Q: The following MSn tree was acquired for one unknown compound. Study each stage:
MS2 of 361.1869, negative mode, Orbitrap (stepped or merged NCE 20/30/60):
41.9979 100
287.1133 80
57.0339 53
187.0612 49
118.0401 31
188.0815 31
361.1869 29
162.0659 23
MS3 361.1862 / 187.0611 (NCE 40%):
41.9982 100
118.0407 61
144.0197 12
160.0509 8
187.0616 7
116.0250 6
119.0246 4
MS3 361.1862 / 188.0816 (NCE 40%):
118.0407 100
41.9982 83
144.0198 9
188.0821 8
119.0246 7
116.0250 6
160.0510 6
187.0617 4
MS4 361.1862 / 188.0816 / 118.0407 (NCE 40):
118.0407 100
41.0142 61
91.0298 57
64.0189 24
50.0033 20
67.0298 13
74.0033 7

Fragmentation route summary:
C18H25N4O4-, minus C9H18O3 gives C9H7N4O-
C18H25N4O4-, minus C8H15NO3 gives C10H10N3O-, minus C4H6O gives C6H4N3-
Which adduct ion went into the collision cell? [M-H]-. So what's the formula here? C18H26N4O4. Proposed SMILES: CC(C)C(=O)Nc1ncccc1C(=O)NC1CN(C(=O)OC(C)(C)C)C1.
